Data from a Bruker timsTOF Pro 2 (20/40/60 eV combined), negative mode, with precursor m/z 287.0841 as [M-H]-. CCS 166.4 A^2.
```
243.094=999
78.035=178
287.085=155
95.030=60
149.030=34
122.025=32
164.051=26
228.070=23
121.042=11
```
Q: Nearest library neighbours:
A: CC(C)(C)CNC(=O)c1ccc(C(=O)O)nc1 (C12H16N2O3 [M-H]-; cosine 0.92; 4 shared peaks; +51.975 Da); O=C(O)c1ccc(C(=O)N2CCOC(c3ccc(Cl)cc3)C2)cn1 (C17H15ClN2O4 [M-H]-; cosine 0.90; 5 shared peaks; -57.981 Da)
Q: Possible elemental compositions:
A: C16H17O3P (-0.5 ppm), C8H13FN8OS (-1.1 ppm), C15H13FN2O3 (+1.2 ppm), C13H13ClN6 (+8.2 ppm), C8H18F2N4OS2 (+8.2 ppm); 48 CHNOPSFCl formulas within 10 ppm
Q: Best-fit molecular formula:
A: C15H13FN2O3
Q: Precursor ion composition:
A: C15H12FN2O3-
Q: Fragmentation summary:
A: 243.094 C14H12FN2O-, 149.030 C8H4FNO-, 122.025 C6H4NO2-, 95.030 C6H4F-, 78.035 C5H4N-
Q: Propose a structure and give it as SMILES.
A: CC(NC(=O)c1ccnc(C(=O)O)c1)c1ccc(F)cc1
Q: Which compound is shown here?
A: 4-{[1-(4-fluorophenyl)ethyl]carbamoyl}pyridine-2-carboxylic acid
